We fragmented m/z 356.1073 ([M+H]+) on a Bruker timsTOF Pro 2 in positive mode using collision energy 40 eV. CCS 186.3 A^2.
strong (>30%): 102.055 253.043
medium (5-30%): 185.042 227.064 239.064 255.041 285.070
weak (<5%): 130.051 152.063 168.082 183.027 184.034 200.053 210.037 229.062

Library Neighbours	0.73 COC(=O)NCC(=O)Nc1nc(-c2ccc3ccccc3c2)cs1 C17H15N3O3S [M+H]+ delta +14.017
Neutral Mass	355.0991
Formula	C18H17N3O3S
Smiles	COC(=O)N(C)CC(=O)Nc1nc(-c2ccc3ccccc3c2)cs1
Name	methyl N-methyl-N-({[4-(naphthalen-2-yl)-1,3-thiazol-2-yl]carbamoyl}methyl)carbamate
